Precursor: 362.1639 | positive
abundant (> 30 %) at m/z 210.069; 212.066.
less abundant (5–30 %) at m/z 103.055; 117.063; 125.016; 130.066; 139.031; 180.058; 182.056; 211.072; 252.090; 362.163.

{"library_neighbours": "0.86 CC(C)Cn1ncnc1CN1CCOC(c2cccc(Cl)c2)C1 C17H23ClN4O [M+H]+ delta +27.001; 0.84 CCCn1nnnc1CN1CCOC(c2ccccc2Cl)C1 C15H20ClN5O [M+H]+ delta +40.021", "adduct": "[M+H]+", "formula": "C19H24ClN3O2", "fragments": "210.069 C11H13ClNO+, 180.058 C10H11ClN+, 130.066 C9H8N+, 125.016 C7H6Cl+, 103.055 C8H7+", "diagnostic_ions": "125.016 = chlorobenzyl", "groups": "tertiary amine, benzene ring, morpholine, aryl chloride", "smiles": "Clc1ccc(C2CN(Cc3noc(C4CCCCC4)n3)CCO2)cc1", "name": "2-(4-chlorophenyl)-4-[(5-cyclohexyl-1,2,4-oxadiazol-3-yl)methyl]morpholine", "instrument": "Bruker timsTOF Pro 2", "collision_energy": "20/40/60 eV combined", "ccs": "197.0"}
